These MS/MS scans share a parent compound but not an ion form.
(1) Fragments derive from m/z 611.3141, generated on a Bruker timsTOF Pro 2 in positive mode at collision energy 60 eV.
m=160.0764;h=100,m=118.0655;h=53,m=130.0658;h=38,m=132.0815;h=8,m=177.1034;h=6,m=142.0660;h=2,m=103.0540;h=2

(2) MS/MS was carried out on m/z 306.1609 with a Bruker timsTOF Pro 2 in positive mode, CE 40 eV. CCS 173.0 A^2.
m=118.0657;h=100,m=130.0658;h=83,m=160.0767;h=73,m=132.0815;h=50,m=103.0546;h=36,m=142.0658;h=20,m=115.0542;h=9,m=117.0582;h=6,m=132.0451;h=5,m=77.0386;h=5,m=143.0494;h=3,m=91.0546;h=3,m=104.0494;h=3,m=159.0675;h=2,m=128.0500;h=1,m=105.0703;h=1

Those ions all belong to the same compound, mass 305.1534 from 611.3141 as [2M+H]+, 305.1536 from 306.1609 as [M+H]+.
Question: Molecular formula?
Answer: C19H19N3O
Question: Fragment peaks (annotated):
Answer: from the [2M+H]+ precursor, 177.1034 C10H13N2O+; 160.0764 C10H10NO+; 132.0815 C9H10N+; 130.0658 C9H8N+; 118.0655 C8H8N+
Question: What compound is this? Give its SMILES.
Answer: CC(NCC1CC(=O)Nc2ccccc21)c1cccc(C#N)c1
Question: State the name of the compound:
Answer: 3-(1-{[(2-oxo-1,2,3,4-tetrahydroquinolin-4-yl)methyl]amino}ethyl)benzonitrile
